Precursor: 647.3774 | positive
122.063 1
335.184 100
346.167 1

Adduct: [2M+Na]+
Formula: C18H24N4O
Groups: amide, benzene ring
Smiles: CCn1nncc1C(=O)N1CCc2ccc(C(C)(C)C)cc2C1
Instrument: Bruker timsTOF Pro 2
Collision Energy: 40 eV
Ccs: 287.9
